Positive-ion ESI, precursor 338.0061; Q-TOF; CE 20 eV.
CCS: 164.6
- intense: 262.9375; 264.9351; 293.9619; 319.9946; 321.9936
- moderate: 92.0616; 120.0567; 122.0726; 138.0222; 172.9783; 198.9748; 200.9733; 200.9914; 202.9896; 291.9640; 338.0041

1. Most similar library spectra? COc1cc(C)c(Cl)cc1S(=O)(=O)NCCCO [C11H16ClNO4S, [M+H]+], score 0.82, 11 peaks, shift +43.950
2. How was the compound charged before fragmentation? [M+H]+
3. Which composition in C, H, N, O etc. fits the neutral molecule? C11H16BrNO4S
4. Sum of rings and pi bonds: 4
5. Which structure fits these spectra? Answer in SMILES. Cc1cc(OC)c(S(=O)(=O)NCC(C)O)cc1Br
